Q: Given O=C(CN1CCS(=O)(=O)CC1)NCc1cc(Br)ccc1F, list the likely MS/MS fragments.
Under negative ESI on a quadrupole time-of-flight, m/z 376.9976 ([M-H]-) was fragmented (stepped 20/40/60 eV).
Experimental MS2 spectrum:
# ProductMz  Int.  Ion
63.9625  0.09  O2S-
78.9191  1.00  Br-
208.9448  0.08
208.9492  0.30
258.9910  0.09
376.9971  0.26  C13H15BrFN2O3S-
